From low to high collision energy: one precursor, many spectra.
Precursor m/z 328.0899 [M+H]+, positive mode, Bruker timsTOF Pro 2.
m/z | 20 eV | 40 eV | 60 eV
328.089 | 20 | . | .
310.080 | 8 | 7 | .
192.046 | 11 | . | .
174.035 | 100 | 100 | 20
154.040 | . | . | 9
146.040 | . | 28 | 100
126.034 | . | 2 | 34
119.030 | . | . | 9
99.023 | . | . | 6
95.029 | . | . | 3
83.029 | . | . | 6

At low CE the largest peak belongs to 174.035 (C10H5FNO+); by high CE, 146.040 (C9H5FN+) is largest.
1. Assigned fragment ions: 174.035 C10H5FNO+, 146.040 C9H5FN+, 126.034 C9H4N+
2. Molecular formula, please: C17H11F2N3O2
3. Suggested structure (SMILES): NC(=O)c1cc(NC(=O)c2cc(F)cc3cccnc23)ccc1F
